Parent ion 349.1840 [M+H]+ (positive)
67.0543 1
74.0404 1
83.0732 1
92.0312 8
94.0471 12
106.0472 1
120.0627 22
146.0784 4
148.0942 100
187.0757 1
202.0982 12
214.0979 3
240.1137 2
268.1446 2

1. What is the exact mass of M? 348.1762
2. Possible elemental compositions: C18H22F2N4O (+1.6 ppm), C18H30F2S2 (+2.9 ppm), C10H26F2N6O3S (+3.5 ppm), C14H29N4O2PS (+5.3 ppm), C15H28F4O2S (+6.1 ppm); 45 CHNOPSFCl formulas within 10 ppm
3. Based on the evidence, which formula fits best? C18H22F2N4O
4. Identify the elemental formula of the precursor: C18H23F2N4O+
5. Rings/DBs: 9
6. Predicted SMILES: COc1ccc(-c2ccnc(NC3CCN(CC(F)F)CC3)n2)cc1
7. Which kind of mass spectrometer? Bruker timsTOF Pro 2
8. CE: 40 eV
9. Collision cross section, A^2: 181.7
